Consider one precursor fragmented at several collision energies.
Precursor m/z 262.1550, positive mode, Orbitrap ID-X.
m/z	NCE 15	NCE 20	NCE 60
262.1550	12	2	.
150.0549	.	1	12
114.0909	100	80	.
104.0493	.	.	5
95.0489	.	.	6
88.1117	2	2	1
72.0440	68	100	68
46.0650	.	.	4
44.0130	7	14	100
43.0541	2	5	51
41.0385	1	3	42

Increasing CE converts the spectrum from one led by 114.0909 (C6H12NO+) to one led by 44.0130 (CH2NO+).
{"adduct": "[M+H]+", "formula": "C14H19N3O2", "smiles": "CCN(C(=O)NCc1noc2ccccc12)C(C)C"}
